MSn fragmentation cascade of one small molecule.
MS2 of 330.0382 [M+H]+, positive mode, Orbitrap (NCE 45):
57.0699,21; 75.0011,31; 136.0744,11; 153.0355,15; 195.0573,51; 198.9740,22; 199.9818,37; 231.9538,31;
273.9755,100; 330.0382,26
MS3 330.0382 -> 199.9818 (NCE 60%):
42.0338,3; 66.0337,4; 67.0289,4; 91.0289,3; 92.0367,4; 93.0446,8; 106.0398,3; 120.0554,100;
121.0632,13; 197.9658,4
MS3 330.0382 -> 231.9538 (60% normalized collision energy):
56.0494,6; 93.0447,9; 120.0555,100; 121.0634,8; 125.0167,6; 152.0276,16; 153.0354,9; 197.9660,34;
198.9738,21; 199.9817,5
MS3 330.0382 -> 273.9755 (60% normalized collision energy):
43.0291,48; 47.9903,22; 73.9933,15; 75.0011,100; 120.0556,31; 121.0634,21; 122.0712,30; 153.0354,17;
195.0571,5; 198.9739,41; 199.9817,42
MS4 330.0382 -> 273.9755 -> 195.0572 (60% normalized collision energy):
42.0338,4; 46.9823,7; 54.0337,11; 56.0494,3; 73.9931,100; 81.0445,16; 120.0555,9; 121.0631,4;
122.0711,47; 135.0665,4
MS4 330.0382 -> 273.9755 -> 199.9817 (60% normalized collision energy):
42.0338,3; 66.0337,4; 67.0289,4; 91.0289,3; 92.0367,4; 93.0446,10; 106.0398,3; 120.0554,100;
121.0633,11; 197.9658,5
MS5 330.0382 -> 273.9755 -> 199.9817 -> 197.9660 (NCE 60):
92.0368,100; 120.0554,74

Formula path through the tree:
C11H17BrN5S+ -(C4H8)-> C7H9BrN5S+ -(Br)-> C7H9N5S+
FORMULA	C11H16BrN5S
SMILES	Cc1c(Br)c(-c2nnc(NCC(C)C)s2)nn1C
NAME	N-[5-(4-bromo-1,5-dimethyl-1H-pyrazol-3-yl)-1,3,4-thiadiazol-2-yl]-N-isobutylamine
